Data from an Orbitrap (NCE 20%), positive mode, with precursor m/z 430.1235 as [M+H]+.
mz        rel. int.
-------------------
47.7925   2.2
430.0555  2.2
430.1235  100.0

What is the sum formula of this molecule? C20H24BrN5O.
